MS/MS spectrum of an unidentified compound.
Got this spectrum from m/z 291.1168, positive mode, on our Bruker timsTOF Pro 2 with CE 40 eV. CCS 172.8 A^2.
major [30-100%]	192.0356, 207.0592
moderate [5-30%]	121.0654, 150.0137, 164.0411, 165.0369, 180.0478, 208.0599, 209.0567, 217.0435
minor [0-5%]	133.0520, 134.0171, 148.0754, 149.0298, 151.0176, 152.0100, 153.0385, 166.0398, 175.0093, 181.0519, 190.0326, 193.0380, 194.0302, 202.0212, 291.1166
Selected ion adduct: [M+H]+. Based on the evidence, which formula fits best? C15H18N2O2S. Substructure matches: amide, methoxy, benzene ring, thiazole. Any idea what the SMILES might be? COc1ccc(-c2csc(NC(=O)C(C)(C)C)n2)cc1.
